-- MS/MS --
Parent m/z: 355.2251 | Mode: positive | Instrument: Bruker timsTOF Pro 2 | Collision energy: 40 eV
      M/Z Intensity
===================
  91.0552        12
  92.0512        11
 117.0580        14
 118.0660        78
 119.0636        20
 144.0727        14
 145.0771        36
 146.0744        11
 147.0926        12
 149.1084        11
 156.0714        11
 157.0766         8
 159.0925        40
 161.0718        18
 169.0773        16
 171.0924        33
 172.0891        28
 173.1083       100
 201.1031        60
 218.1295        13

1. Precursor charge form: [M+H]+
2. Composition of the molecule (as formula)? C19H26N6O
3. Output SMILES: CC(C)(C)n1cc(CNC2CC(=O)N(C3CC3)C2c2cccnc2)nn1
